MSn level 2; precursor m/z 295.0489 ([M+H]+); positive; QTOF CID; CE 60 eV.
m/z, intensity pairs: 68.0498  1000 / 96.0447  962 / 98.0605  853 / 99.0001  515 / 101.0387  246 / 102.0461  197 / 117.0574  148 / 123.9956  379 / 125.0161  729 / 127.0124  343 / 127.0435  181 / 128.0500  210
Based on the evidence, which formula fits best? C13H11ClN2O4
Note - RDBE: 9
Groups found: carboxylic acid, amide, benzene ring, aryl chloride
Proposed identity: 3-chloro-5-(2,4-dimethyl-1,3-oxazole-5-amido)benzoic acid
What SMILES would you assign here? Cc1nc(C)c(C(=O)Nc2cc(Cl)cc(C(=O)O)c2)o1
